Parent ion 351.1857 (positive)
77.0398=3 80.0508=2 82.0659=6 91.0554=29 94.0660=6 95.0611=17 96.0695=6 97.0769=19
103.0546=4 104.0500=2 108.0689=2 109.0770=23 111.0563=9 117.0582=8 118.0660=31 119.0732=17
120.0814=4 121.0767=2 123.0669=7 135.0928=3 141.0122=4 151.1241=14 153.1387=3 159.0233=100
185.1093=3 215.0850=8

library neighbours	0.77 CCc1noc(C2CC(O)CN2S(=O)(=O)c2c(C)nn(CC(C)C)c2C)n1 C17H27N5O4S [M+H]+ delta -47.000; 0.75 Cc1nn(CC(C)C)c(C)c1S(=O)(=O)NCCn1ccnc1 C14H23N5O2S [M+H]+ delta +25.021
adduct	[M+H]+
formula	C17H26N4O2S
diagnostic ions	91.0554 = benzyl/tropylium
rdbe	7
smiles	Cc1nn(CC(C)C)c(C)c1S(=O)(=O)NCC(N)c1ccccc1
instrument	Bruker timsTOF Pro 2
collision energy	60 eV
ccs	191.2
